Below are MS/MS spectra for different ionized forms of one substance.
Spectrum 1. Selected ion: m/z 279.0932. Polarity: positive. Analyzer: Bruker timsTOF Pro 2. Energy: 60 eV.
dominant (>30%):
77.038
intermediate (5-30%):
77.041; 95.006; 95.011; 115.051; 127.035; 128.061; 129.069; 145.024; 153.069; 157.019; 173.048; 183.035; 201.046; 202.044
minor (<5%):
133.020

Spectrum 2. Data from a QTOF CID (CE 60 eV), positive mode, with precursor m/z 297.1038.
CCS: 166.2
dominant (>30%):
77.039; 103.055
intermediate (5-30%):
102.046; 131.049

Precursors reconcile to 296.0965 from 279.0932 as [M+H-H2O]+; 296.0965 from 297.1038 as [M+H]+.
Formula: C17H13FN2O2. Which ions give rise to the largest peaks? from the [M+H]+ precursor, 131.049 C9H7O+; 103.055 C8H7+; 102.046 C8H6+; 77.039 C6H5+. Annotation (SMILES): c12cccc(F)c1NC(=O)CN2C(=O)c1ccc(C=C)cc1.
